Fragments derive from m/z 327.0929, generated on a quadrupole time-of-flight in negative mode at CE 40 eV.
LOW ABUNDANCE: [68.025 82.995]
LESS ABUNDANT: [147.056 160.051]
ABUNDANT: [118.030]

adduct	[M-H]-
formula	C16H16N4O2S
smiles	CC(NC(=O)COc1ccccc1-c1nnc[nH]1)c1cccs1
